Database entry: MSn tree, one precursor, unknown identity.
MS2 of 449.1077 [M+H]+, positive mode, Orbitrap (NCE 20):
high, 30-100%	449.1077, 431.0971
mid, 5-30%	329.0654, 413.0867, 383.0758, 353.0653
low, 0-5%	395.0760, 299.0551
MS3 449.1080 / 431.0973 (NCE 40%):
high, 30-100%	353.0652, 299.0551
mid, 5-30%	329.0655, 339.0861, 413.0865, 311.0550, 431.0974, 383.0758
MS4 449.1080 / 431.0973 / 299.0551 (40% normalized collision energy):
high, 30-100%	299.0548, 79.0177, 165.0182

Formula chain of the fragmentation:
C21H21O11+, minus H2O gives C21H19O10+, minus C5H8O4 gives C16H11O6+
FORMULA: C21H20O11
NP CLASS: Shikimates and Phenylpropanoids; Flavonoids
NAME: Orientin
SMILES: O=c1cc(-c2ccc(O)c(O)c2)oc2c(C3OC(CO)C(O)C(O)C3O)c(O)cc(O)c12
